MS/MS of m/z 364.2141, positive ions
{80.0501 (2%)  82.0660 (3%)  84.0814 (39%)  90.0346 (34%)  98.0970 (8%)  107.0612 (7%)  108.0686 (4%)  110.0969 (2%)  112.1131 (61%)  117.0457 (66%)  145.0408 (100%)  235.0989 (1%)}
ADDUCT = [M+H]+
CANDIDATE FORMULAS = C21H25N5O (+2.5 ppm), C16H31FN3O3P (-5.2 ppm), C16H25F4N5 (+6.1 ppm), C20H29NO5 (+6.2 ppm); 31 CHNOPSFCl formulas within 10 ppm
FORMULA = C21H25N5O
SMILES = C(c1ccncc1)N(CC1CCCN1CC)C(=O)c1cccc2cn[nH]c12
INSTRUMENT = Bruker timsTOF Pro 2
COLLISION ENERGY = 60 eV
CCS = 187.8
